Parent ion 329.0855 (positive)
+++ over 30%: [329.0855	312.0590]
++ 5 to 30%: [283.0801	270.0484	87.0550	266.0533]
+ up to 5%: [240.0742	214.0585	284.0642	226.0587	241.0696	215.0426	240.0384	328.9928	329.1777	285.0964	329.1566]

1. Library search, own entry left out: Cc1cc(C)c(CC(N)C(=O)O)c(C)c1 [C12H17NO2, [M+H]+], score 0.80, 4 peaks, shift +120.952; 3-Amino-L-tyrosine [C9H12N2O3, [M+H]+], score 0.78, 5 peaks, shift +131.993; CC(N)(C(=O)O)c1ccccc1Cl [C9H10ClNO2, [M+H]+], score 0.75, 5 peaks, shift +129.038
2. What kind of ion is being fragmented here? [M+H]+
3. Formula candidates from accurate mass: C13H11F3N4O3 (-0.3 ppm), C10H15ClF6N2O (+1.6 ppm), C14H16O9 (-3.7 ppm), C16H18F2OS2 (+4.6 ppm); 43 CHNOPSFCl formulas within 5 ppm
4. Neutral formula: C13H11F3N4O3
5. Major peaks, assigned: 312.0590 C13H9F3N3O3+; 284.0642 C12H9F3N3O2+; 283.0801 C12H10F3N4O+; 270.0484 C11H7F3N3O2+; 266.0533 C12H7F3N3O+; 240.0742 C11H9F3N3+; 214.0585 C9H7F3N3+; 87.0550 C3H7N2O+
6. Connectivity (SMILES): NC(=O)CC(Nc1nc(C(F)(F)F)nc2ccccc12)C(=O)O
7. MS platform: Orbitrap ID-X
8. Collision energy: NCE 20%
